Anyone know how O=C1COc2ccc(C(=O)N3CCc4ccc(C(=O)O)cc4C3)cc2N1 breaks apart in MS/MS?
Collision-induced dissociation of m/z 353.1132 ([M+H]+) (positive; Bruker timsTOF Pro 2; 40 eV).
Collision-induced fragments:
176.0349	999
142.0659	280
148.0398	154
117.0707	98
160.0765	88
115.0544	49
204.0673	47
186.0553	37
92.0507	22
Ion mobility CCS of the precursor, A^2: 186.9
